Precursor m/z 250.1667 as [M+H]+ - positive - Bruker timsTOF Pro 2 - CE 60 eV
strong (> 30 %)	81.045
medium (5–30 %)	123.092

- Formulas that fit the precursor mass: C12H19N5O (+1.9 ppm), C9H20FN5O2 (-2.7 ppm), C11H24ClN3O (-5.5 ppm); 6 CHNOPSFCl formulas within 10 ppm
- Molecular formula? C12H19N5O
- Identify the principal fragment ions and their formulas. 123.092 C7H11N2+, 81.045 C4H5N2+
- Determine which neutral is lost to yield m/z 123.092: C5H9N3O
- Structure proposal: c1(CNc2nnc(C(C)C)o2)cnn(CCC)c1
